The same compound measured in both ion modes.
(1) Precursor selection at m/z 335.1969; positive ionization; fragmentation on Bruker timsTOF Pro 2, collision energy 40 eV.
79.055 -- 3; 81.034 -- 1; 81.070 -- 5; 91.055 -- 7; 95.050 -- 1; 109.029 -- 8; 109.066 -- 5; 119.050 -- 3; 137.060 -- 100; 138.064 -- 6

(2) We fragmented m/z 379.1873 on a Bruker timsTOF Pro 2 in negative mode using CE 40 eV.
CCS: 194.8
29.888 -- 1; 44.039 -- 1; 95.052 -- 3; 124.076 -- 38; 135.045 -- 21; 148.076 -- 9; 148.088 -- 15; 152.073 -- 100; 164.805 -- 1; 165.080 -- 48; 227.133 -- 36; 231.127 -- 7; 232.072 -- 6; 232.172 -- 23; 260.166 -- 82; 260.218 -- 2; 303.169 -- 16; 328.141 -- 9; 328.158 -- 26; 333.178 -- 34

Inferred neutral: 334.1896 from 335.1969 as [M+H]+; 334.1891 from 379.1873 as [M+HCOO]-
Question: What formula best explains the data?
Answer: C18H26N2O4
Question: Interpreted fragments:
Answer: from the [M+H]+ precursor, 137.060 C8H9O2+; 109.066 C7H9O+; 109.029 C6H5O2+; 91.055 C7H7+; 81.070 C6H9+
Question: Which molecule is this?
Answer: (2R,3S)-2-[1-(2-propylfuran-3-carbonyl)piperidin-4-yl]oxolane-3-carboxamide
Question: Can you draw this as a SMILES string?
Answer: CCCc1occc1C(=O)N1CCC(C2OCCC2C(N)=O)CC1
